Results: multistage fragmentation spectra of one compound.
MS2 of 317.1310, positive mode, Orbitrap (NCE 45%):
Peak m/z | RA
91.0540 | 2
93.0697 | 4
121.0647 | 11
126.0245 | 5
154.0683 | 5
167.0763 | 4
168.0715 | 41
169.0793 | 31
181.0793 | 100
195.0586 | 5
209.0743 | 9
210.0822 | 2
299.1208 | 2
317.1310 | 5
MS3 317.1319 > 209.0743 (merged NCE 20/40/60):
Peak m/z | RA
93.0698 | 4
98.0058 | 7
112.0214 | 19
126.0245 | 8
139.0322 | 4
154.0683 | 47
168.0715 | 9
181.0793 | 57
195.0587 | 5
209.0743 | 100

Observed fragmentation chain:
C17H21N2O2S+ -(C7H8O)-> C10H13N2OS+
Adduct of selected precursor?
[M+H]+
What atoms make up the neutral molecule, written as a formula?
C17H20N2O2S
Give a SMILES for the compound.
Cc1cccc(OCC(=O)Nc2nc3c(s2)CCC(C)C3)c1
Putative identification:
2-(3-methylphenoxy)-N-(5-methyl-4,5,6,7-tetrahydro-1,3-benzothiazol-2-yl)acetamide
